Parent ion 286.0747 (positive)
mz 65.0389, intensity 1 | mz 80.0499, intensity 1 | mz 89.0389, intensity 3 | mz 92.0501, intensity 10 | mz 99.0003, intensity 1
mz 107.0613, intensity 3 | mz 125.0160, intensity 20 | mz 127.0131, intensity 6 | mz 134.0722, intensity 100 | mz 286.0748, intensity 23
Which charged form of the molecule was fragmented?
[M+H]+
Possible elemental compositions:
C7H14Cl2FN7 (+0.9 ppm), C15H12ClN3O (+1.9 ppm), C10H12ClF4N3 (+6.4 ppm); 37 CHNOPSFCl formulas within 10 ppm
Proposed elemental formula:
C15H12ClN3O
Structure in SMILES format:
O=C(Cc1ccc(Cl)cc1)Nc1nc2ccccc2[nH]1
Which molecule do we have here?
N-(1H-1,3-benzodiazol-2-yl)-2-(4-chlorophenyl)acetamide
Instrument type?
Bruker timsTOF Pro 2
Collision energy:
20/40/60 eV combined
Collision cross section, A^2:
168.4
